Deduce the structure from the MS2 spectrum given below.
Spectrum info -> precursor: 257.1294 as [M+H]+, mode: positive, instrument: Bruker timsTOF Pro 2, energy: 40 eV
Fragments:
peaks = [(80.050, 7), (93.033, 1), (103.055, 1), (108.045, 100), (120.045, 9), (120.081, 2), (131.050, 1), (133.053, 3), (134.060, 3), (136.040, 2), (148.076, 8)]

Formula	C15H16N2O2
Smiles	CC1CN(C(=O)c2ccn(C)c2)c2ccccc2O1
